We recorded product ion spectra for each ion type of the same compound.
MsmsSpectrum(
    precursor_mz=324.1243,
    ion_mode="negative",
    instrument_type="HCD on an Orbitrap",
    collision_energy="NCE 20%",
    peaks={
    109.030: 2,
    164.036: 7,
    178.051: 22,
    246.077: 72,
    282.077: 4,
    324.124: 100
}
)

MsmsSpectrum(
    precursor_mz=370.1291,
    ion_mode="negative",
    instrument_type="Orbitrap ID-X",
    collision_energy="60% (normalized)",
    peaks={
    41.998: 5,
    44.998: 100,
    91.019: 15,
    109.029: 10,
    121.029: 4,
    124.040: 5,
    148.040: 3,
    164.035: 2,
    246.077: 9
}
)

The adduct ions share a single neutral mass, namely 325.1316 from 324.1243 as [M-H]-, 325.1309 from 370.1291 as [M+HCOO]-.
1. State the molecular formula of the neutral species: C19H19NO4
2. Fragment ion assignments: from the [M-H]- precursor, 282.077 C16H12NO4-; 246.077 C13H12NO4-; 178.051 C9H8NO3-; 164.036 C8H6NO3-
3. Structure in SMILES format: O=C(NCC(O)(c1ccccc1)C1CC1)c1ccc2c(c1)OCO2
